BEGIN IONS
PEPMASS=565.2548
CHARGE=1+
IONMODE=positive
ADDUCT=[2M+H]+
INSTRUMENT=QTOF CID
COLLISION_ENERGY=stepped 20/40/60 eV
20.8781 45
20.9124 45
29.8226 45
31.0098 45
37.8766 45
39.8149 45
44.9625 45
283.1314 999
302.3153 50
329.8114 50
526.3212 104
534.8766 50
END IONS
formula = C14H14N6O
precursor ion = C28H29N12O2+
fragments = 283.1314 C14H15N6O+
smiles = Cc1cc(C(=O)Nc2nncn2C)nn1-c1ccccc1
